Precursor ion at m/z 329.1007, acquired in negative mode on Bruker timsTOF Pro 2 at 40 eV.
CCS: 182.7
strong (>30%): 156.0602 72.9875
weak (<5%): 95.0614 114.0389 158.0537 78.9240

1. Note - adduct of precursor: [M-H]-
2. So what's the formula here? C12H16F2N6OS
3. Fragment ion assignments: 156.0602 C6H10N3S-, 95.0614 C5H7N2-
4. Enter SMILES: C(F)(F)Cn1cc(NC(=O)Nc2nnc(CC(C)C)s2)cn1
